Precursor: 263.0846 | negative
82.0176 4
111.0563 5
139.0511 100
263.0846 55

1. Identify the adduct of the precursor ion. [M-H]-
2. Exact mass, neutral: 264.0910
3. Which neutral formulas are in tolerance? C13H13FN2O3 (+3.2 ppm), C13H13F5 (-7.1 ppm), C8H13F5N2O2 (+8.2 ppm), C13H16ClF3 (+9.9 ppm); 25 CHNOPSFCl formulas within 10 ppm
4. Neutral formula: C13H13FN2O3
5. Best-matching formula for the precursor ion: C13H12FN2O3-
6. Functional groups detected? lactam, phenol, benzene ring, piperazine, aryl fluoride
7. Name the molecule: 6-[(3-fluoro-4-hydroxyphenyl)methyl]-4,7-diazaspiro[2.5]octane-5,8-dione
8. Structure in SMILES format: O=C1NC2(CC2)C(=O)NC1Cc1ccc(O)c(F)c1
9. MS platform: Bruker timsTOF Pro 2
10. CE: 20/40/60 eV combined
11. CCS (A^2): 160.2
